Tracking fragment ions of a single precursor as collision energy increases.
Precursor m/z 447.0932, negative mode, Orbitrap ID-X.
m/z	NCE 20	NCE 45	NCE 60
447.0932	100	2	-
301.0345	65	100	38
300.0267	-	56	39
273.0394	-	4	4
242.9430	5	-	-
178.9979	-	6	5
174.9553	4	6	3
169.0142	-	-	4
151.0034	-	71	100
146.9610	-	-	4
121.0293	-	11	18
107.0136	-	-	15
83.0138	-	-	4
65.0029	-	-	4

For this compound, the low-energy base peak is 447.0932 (C21H19O11-) and the high-energy base peak is 151.0034 (C7H3O4-).
{"adduct": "[M-H]-", "formula": "C21H20O11", "smiles": "Oc1ccc(-c2oc3cc(OC4OC(C)C(O)C(O)C4O)cc(O)c3c(=O)c2O)cc1O", "name": "Vincetoxicoside B"}
